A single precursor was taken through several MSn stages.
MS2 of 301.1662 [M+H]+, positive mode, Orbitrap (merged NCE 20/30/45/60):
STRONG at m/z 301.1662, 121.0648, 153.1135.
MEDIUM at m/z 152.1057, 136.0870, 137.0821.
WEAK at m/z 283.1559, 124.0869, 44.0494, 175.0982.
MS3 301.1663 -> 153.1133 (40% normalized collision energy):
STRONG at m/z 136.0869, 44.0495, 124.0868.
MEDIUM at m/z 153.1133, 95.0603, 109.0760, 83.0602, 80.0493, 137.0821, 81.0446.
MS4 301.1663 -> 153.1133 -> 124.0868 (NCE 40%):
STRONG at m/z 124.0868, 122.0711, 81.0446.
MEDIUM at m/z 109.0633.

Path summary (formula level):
C16H21N4O2+ -(C9H8O2)-> C7H13N4+ -(CH3N)-> C6H10N3+
Question: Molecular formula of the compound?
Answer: C16H20N4O2
Question: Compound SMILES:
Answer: COc1ccc(CC(=O)NCc2ccnc(N(C)C)n2)cc1
